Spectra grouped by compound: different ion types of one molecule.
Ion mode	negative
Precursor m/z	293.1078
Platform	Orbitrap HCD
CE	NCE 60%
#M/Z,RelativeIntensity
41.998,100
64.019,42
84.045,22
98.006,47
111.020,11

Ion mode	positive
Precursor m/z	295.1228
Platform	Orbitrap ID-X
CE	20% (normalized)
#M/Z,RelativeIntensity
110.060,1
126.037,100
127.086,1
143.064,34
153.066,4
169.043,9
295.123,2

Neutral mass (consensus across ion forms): 294.1151 from 293.1078 as [M-H]-, 294.1155 from 295.1228 as [M+H]+
Elemental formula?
C13H18N4O2S
Fragment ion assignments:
from the [M+H]+ precursor, 169.043 C7H9N2OS+; 153.066 C7H9N2O2+; 143.064 C6H11N2S+; 126.037 C6H8NS+
Compound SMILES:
CCc1onc(C)c1NC(=O)NC(C)c1ncc(C)s1
What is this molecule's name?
3-(5-ethyl-3-methyl-1,2-oxazol-4-yl)-1-[1-(5-methyl-1,3-thiazol-2-yl)ethyl]urea
